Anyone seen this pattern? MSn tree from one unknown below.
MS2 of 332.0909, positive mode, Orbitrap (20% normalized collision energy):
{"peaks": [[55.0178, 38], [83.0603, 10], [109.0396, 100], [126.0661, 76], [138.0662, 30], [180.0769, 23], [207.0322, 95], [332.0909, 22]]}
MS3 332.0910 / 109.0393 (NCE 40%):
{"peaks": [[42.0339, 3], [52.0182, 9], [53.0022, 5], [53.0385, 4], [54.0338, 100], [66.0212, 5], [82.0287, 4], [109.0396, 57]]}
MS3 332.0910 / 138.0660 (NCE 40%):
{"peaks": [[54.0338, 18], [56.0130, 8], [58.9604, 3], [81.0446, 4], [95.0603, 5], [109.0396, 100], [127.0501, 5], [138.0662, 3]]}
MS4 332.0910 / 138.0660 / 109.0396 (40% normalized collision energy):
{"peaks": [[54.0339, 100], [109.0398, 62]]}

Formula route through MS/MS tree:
C15H15ClN5O2+, minus C10H10ClN3O gives C5H5N2O+
C15H15ClN5O2+, minus C9H7ClN2O gives C6H8N3O+, minus CH3N gives C5H5N2O+
ADDUCT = [M+H]+
FORMULA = C15H14ClN5O2
SMILES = Cn1nccc1C(=O)NCCc1nc(-c2cccc(Cl)c2)no1
